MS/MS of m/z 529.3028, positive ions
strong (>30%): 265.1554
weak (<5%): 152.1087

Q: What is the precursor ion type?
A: [2M+H]+
Q: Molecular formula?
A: C14H20N2O3
Q: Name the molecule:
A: N-[(3-ethoxyphenyl)methyl]-4-hydroxypyrrolidine-2-carboxamide
Q: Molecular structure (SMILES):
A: CCOc1cccc(CNC(=O)C2CC(O)CN2)c1
Q: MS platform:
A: Bruker timsTOF Pro 2
Q: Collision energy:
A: 20 eV
Q: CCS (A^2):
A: 216.5
